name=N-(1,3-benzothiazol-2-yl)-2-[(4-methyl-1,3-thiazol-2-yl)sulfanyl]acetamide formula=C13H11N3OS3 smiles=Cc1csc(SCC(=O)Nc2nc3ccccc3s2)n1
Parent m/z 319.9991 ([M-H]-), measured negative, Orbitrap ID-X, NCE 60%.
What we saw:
ms2 = [(57.975,53,"CNS-"),(68.025,3),(98.007,9,"C4H4NS-"),(122.007,3),(129.979,66,"C4H4NS2-"),(149.018,100,"C7H5N2S-"),(165.979,4),(174.013,18),(246.017,3)]
